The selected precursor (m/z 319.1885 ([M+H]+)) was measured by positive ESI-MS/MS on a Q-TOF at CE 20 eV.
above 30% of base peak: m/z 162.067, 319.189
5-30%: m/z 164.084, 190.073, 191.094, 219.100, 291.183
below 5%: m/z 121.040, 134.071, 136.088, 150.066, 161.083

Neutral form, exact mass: 318.1804
Neutral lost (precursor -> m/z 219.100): C6H12O
Which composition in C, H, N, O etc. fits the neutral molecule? C15H22N6O2
Double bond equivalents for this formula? 8
Structure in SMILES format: COCCC1(C)CN(C(=O)c2nnn(-c3ccn(C)n3)c2C)C1
